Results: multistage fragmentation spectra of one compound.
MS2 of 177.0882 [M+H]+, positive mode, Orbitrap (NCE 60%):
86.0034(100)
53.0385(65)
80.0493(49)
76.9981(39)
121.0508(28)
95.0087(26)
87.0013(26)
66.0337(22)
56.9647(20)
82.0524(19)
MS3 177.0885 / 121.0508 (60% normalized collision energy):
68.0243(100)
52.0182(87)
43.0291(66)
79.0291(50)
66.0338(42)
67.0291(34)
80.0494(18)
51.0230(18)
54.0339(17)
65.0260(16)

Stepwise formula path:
C7H9N6+, minus C2H4N2 gives C5H5N4+
Best-fit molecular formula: C7H8N6. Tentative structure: C1Cc2[nH]nc(-c3nn[nH]n3)c2C1.
